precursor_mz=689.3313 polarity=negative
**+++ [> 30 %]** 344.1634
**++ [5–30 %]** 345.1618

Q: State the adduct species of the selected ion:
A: [2M-H]-
Q: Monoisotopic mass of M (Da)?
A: 345.1689
Q: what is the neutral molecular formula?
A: C18H23N3O4
Q: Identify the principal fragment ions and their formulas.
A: 344.1634 C18H22N3O4-
Q: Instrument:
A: Bruker timsTOF Pro 2
Q: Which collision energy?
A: 20 eV
